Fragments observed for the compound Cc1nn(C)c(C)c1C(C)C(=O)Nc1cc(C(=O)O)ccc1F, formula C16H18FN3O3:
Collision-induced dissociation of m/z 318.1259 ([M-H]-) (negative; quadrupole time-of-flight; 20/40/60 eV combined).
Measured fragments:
Strong: 254.131, 318.127 [C16H17FN3O3-]. Medium: 107.038 [C6H5NO-], 108.046 [C6H6NO-], 110.041 [C6H5FN-], 118.030 [C7H4NO-], 239.107, 274.138 [C15H17FN3O-], 298.121 [C16H16N3O3-]. Weak: 147.093 [C9H11N2-].
Collision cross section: 170.9
